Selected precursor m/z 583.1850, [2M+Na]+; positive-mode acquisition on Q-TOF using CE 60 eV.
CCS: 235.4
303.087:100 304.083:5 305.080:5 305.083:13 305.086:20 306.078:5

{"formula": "C14H17ClN2O2", "fragments": "303.087 C14H17ClN2NaO2+", "rdbe": "7"}
